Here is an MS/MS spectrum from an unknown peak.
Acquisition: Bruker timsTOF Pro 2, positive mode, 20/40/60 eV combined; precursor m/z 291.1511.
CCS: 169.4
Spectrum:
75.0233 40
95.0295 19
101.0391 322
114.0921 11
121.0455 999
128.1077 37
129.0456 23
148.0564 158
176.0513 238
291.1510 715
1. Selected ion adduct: [M+H]+
2. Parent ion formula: C16H20FN2O2+
3. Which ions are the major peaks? 176.0513 C10H7FNO+, 148.0564 C9H7FN+, 128.1077 C7H14NO+, 75.0233 C6H3+
4. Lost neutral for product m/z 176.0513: C6H13NO
5. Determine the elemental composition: C16H19FN2O2
6. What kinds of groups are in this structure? alcohol, tertiary amine, benzene ring, piperidine, aryl fluoride
7. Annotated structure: OCC1CCN(Cc2coc(-c3ccc(F)cc3)n2)CC1
8. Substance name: (1-{[2-(4-fluorophenyl)-1,3-oxazol-4-yl]methyl}piperidin-4-yl)methanol
